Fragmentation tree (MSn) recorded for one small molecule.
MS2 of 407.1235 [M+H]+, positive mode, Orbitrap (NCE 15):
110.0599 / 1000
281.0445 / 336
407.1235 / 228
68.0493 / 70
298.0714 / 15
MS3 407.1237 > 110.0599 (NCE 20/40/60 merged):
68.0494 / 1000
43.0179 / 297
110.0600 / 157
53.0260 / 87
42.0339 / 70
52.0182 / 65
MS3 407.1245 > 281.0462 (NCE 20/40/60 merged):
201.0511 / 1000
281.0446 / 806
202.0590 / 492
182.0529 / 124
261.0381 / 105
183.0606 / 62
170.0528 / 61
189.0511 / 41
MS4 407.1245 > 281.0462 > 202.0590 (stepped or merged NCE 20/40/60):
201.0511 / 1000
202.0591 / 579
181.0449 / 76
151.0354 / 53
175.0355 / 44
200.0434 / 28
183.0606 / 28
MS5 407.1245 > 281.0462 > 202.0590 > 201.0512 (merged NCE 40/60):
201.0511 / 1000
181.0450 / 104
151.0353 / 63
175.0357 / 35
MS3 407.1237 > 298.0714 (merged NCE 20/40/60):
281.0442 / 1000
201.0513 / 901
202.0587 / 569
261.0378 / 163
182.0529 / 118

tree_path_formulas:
C20H21F2N2O3S+ -(C14H13F2NO2S)-> C6H8NO+
C20H21F2N2O3S+ -(C6H10N2O)-> C14H11F2O2S+ -(CH3O2S)-> C13H8F2+ -(H)-> C13H7F2+
C20H21F2N2O3S+ -(C6H7NO)-> C14H14F2NO2S+
{"formula": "C20H20F2N2O3S", "smiles": "Cc1noc(C)c1CNC(c1cccc(S(C)(=O)=O)c1)c1cc(F)ccc1F"}
